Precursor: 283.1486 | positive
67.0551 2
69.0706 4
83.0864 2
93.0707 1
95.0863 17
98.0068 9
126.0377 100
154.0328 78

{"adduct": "[M+H]+", "neutral_mass": "282.1402", "candidate_formulas": "C11H23FN2O3S (-0.1 ppm), C14H22N2O2S (+4.0 ppm), C10H22N2O7 (-4.9 ppm), C11H26N2O2S2 (-8.0 ppm), C16H23ClO2 (+9.4 ppm); 22 CHNOPSFCl formulas within 10 ppm", "formula": "C14H22N2O2S", "smiles": "CC1(C)CC(NC(=O)CCCc2nccs2)CCO1", "name": "N-(2,2-dimethyloxan-4-yl)-4-(1,3-thiazol-2-yl)butanamide", "instrument": "Bruker timsTOF Pro 2", "collision_energy": "40 eV"}
